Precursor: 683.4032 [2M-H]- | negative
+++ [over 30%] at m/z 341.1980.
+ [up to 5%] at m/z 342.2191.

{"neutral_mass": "342.2056", "formula": "C19H26N4O2", "fragments": "341.1980 C19H25N4O2-", "instrument": "Bruker timsTOF Pro 2", "collision_energy": "20/40/60 eV combined", "ccs": "262.4"}
